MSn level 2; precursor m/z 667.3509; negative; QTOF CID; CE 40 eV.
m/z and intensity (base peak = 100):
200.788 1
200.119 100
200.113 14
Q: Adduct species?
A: [2M-H]-
Q: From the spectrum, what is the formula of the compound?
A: C20H22N4O
Q: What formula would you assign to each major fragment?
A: 200.119 C12H14N3-
Q: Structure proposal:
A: Cc1cccc(NC(=O)N2CCCC(c3nc4ccccc4[nH]3)C2)c1
